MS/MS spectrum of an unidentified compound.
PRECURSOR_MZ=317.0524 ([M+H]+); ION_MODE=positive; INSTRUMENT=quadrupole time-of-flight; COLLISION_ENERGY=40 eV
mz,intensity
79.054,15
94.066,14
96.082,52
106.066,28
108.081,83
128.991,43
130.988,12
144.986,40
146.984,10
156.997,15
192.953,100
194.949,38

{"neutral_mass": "316.0449", "precursor_ion": "C13H15ClFN2O2S+", "fragments": "192.953 C6H3ClFO2S+, 128.991 C6H3ClF+, 96.082 C6H10N+, 94.066 C6H8N+, 79.054 C6H7+", "formula": "C13H14ClFN2O2S", "rdbe": "7", "groups": "nitrile; sulfonamide; benzene ring; aryl fluoride; aryl chloride", "smiles": "N#CCCN(CC1CC1)S(=O)(=O)c1ccc(F)cc1Cl"}
